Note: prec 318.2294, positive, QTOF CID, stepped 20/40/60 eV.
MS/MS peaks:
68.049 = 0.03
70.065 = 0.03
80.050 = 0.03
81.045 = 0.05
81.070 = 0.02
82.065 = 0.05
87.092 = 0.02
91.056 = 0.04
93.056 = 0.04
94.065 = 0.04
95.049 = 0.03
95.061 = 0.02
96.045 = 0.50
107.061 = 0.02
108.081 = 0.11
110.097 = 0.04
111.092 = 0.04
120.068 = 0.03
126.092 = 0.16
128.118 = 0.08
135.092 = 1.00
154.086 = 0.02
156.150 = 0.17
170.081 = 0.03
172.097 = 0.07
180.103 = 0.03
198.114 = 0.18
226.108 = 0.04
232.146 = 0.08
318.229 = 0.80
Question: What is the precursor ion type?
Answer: [M+H]+
Question: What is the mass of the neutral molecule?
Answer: 317.2216
Question: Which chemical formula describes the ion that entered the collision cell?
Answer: C17H28N5O+
Question: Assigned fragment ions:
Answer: 232.146 C13H18N3O+; 156.150 C8H18N3+; 135.092 C8H11N2+; 128.118 C6H14N3+; 126.092 C7H12NO+; 108.081 C7H10N+; 96.045 C5H6NO+; 82.065 C5H8N+
Question: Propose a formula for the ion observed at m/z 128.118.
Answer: C6H14N3+
Question: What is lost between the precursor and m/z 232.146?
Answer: C4H10N2
Question: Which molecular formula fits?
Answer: C17H27N5O
Question: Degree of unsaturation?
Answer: 7
Question: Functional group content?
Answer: amide, secondary amine, tertiary amine, piperazine, pyrrolidine, pyrazole
Question: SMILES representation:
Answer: CC1CCc2n[nH]cc2C1C(=O)N1CCC(N2CCNCC2)C1
